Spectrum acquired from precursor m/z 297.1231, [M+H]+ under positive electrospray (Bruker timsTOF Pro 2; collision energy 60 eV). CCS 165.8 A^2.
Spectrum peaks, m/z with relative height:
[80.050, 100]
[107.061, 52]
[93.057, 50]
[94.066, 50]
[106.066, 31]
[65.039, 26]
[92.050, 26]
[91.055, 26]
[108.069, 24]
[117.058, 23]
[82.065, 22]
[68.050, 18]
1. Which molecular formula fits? C12H17ClN6O
2. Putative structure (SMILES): COC1CN(CCn2cc(Cl)cn2)CC1c1c[nH]nn1
